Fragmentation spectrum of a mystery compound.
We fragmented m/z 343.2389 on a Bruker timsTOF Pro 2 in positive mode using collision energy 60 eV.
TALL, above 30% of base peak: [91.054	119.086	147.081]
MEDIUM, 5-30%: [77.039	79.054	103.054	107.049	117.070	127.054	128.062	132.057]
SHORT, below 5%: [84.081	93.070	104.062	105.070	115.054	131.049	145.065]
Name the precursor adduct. [M+H]+
What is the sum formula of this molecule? C21H30N2O2
What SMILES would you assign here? O=C1CCCCN1CC1CCN(CCc2ccc3c(c2)CCO3)CC1
